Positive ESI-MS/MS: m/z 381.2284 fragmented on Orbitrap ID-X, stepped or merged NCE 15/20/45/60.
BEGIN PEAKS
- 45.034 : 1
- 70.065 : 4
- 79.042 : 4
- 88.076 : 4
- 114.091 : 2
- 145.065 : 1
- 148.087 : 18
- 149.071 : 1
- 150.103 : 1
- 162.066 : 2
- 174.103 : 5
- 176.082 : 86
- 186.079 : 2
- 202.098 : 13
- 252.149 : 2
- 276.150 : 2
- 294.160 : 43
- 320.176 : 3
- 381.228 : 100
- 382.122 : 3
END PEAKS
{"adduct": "[M+H]+", "formula": "C22H28N4O2", "fragments": "294.160 C18H20N3O+, 176.082 C9H10N3O+, 148.087 C8H10N3+", "groups": "ketone; alcohol; tertiary amine; benzene ring; piperazine; pyrimidine", "name": "2-[4-(2-hydroxyethyl)piperazin-1-yl]-4-methyl-7-(3-methylphenyl)-7,8-dihydroquinazolin-5(6H)-one", "smiles": "c1(C2CC(=O)c3c(C)nc(N4CCN(CCO)CC4)nc3C2)cccc(C)c1"}
